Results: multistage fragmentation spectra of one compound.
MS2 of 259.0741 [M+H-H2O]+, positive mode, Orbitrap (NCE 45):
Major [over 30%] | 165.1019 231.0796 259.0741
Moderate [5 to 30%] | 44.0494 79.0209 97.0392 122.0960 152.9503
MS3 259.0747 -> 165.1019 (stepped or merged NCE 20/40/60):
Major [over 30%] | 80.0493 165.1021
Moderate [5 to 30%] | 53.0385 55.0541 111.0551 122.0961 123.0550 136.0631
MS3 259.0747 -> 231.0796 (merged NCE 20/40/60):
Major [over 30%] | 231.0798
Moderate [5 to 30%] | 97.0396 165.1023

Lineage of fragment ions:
C10H15N2O4S+ -(CH2O3S)-> C9H13N2O+
C10H15N2O4S+ -(CO)-> C9H15N2O3S+
Formula: C10H16N2O5S
Best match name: Biotin sulfone
What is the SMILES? O=C(O)CCCCC1C2NC(=O)NC2CS1(=O)=O
